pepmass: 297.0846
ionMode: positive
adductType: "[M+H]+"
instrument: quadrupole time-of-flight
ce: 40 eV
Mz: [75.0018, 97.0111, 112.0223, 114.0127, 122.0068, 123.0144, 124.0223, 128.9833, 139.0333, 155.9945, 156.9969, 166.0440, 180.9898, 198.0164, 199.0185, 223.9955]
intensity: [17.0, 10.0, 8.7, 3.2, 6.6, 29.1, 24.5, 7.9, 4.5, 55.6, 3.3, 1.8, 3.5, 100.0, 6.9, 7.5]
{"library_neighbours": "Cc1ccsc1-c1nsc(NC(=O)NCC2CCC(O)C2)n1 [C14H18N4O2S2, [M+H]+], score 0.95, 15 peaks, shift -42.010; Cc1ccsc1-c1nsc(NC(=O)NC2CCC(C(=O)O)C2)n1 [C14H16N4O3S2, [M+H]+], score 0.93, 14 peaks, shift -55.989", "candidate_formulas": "C12H16N4OS2 (+2.6 ppm), C8H14ClFN6O3 (-9.0 ppm), C16H18ClFS (-9.6 ppm); 54 CHNOPSFCl formulas within 10 ppm", "formula": "C12H16N4OS2", "fragments": "223.9955 C8H6N3OS2+; 198.0164 C7H8N3S2+; 180.9898 C7H5N2S2+; 97.0111 C5H5S+", "smiles": "CCC(C)NC(=O)Nc1nc(-c2sccc2C)ns1"}
